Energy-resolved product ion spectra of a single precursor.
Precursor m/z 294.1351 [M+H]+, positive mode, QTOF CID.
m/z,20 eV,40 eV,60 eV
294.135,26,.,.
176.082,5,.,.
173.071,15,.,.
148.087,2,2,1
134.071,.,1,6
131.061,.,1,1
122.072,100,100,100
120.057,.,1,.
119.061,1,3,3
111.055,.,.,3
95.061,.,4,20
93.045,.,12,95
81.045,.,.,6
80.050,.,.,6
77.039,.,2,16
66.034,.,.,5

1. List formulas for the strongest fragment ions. 173.071 C10H9N2O+, 122.072 C6H8N3+, 95.061 C5H7N2+, 93.045 C5H5N2+, 77.039 C6H5+
2. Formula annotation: C16H15N5O
3. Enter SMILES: Cc1cnc(N2CC(c3nc(-c4ccccc4)no3)C2)nc1
